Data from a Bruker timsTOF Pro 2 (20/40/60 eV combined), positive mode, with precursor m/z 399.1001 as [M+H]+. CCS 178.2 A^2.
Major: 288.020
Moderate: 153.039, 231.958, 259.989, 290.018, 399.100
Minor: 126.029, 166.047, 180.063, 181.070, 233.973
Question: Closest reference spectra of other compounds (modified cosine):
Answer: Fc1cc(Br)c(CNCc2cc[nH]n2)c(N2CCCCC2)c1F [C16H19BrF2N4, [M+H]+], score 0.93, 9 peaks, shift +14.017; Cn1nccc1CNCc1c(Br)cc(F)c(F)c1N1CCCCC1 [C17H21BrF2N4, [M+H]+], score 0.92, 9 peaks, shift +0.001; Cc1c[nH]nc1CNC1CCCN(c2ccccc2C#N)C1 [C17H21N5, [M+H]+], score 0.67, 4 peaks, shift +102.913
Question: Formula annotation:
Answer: C17H21BrF2N4
Question: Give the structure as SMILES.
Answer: Cn1ccc(CNCc2c(Br)cc(F)c(F)c2N2CCCCC2)n1
Question: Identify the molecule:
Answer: {[6-bromo-3,4-difluoro-2-(piperidin-1-yl)phenyl]methyl}[(1-methyl-1H-pyrazol-3-yl)methyl]amine
